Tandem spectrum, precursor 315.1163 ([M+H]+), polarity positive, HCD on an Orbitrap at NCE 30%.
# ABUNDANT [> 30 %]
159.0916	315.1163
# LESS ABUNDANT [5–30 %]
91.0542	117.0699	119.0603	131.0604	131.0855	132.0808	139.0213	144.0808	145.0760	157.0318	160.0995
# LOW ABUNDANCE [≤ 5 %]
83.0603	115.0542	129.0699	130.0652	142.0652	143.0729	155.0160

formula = C17H18N2O2S
precursor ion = C17H19N2O2S+
fragments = 160.0995 C10H12N2+, 159.0916 C10H11N2+, 157.0318 C7H9O2S+, 145.0760 C9H9N2+, 144.0808 C10H10N+, 131.0604 C8H7N2+, 119.0603 C7H7N2+, 91.0542 C7H7+
smiles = Cc1ccc(S(=O)(=O)NN=C(c2ccccc2)C2CC2)cc1
